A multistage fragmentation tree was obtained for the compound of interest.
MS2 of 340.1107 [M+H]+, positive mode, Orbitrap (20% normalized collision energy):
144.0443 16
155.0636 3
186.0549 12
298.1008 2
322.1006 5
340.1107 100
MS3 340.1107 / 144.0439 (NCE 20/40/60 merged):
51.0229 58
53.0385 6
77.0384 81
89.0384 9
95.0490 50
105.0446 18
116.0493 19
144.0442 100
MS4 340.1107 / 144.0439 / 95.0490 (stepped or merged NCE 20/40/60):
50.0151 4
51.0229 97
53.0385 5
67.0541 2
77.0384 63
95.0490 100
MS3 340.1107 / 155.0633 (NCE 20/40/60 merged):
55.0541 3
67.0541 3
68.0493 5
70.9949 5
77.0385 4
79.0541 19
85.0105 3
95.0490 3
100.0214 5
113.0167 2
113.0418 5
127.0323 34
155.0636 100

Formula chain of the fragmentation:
C18H18N3O2S+, minus C9H12N2OS gives C9H6NO+
C18H18N3O2S+, minus C11H7NO2 gives C7H11N2S+
Question: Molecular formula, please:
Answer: C18H17N3O2S
Question: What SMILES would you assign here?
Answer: Cc1onc(-c2ccccc2)c1C(=O)Nc1nc2c(s1)CCCC2
Question: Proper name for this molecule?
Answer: 5-methyl-3-phenyl-N-(4,5,6,7-tetrahydro-1,3-benzothiazol-2-yl)-1,2-oxazole-4-carboxamide
